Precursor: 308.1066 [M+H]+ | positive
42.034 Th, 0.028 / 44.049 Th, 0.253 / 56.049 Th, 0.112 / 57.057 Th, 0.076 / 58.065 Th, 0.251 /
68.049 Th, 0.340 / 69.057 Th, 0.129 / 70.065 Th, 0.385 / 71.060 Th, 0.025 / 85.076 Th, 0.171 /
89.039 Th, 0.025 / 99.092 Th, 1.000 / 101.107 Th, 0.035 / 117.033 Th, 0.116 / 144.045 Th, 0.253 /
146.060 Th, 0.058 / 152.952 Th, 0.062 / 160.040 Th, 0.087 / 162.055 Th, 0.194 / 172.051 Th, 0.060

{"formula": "C14H17N3O3S", "fragments": "144.045 C9H6NO+; 99.092 C5H11N2+; 70.065 C4H8N+; 68.049 C4H6N+; 44.049 C2H6N+", "class": "Isoquinolones and derivatives", "name": "Hydroxyfasudil", "smiles": "O=c1[nH]ccc2c(S(=O)(=O)N3CCCNCC3)cccc12", "instrument": "Orbitrap ID-X", "collision_energy": "NCE 60%"}
